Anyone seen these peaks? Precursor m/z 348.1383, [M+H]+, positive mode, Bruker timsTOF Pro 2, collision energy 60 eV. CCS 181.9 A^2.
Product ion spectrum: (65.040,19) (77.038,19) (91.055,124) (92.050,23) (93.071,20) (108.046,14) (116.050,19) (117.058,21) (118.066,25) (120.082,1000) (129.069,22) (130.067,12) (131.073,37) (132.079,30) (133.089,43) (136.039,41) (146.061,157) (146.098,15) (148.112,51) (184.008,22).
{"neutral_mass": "347.1304", "precursor_ion": "C17H22N3O3S+", "fragments": "148.112 C10H14N+; 146.061 C9H8NO+; 133.089 C9H11N+; 132.079 C9H10N+; 131.073 C9H9N+; 120.082 C8H10N+; 91.055 C7H7+", "formula": "C17H21N3O3S", "groups": "amide; sulfonamide; benzene ring", "smiles": "Cc1ccc2c(c1)N(C(=O)c1[nH]c(C)c(S(N)(=O)=O)c1C)CCC2"}
